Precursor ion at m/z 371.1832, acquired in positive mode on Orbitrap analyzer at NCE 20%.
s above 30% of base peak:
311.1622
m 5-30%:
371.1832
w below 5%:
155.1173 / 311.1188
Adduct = [M+Na]+
Neutral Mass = 348.1937
Candidate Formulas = C20H28O5 (+0.9 ppm), C14H21FN10 (+1.5 ppm), C21H24N4O (-3.0 ppm); 18 CHNOPSFCl formulas within 5 ppm
Formula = C20H28O5
Rdbe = 7
Smiles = CCC=CCC1C(=O)C=CC1(CCCCC1CCC(=O)O1)OC(C)=O
